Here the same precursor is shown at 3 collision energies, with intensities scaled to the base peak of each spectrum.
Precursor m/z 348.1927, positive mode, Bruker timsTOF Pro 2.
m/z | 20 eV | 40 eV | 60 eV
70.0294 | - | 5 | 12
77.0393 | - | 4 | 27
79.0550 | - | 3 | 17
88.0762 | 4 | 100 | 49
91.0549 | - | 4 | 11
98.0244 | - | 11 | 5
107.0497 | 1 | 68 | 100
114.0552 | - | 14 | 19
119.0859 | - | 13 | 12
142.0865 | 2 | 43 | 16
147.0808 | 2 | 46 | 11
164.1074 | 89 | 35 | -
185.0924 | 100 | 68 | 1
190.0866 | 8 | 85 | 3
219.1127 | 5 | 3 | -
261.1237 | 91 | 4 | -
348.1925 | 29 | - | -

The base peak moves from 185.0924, C8H13N2O3+, at the lowest energy to 107.0497, C7H7O+, at the highest.
Q: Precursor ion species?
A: [M+H]+
Q: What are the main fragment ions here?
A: 261.1237 C14H17N2O3+; 190.0866 C11H12NO2+; 185.0924 C8H13N2O3+; 164.1074 C10H14NO+; 147.0808 C10H11O+; 142.0865 C7H12NO2+; 119.0859 C9H11+; 114.0552 C5H8NO2+
Q: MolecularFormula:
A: C18H25N3O4
Q: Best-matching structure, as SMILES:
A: CC1CN(C(=O)NCCC(=O)N2CCOCC2)Cc2ccccc2O1
